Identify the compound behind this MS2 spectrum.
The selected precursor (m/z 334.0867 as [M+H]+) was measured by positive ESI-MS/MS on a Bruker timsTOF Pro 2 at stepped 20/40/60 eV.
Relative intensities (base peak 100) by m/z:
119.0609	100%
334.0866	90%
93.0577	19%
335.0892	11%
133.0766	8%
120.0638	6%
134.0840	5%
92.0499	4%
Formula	C15H15N3O4S
Name	methyl 5-({2-methyl-1H,2H,3H-pyrrolo[3,2-c]pyridin-1-yl}sulfonyl)pyridine-2-carboxylate
Smiles	O=S(=O)(c1ccc(C(=O)OC)nc1)N1c2ccncc2CC1C
